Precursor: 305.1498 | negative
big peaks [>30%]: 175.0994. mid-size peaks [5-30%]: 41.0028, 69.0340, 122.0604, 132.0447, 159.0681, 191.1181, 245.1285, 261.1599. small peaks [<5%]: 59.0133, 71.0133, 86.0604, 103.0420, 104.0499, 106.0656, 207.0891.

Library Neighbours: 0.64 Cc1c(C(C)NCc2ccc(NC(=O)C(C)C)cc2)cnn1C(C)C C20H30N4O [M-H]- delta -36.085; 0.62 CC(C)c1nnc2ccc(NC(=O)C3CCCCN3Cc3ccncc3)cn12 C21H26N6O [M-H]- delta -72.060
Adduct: [M-H]-
Formula: C16H22N2O4
Smiles: O=C(O)CCCC(=O)Nc1ccc(CN2CCOCC2)cc1
Instrument: Orbitrap ID-X
Collision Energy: NCE 60%
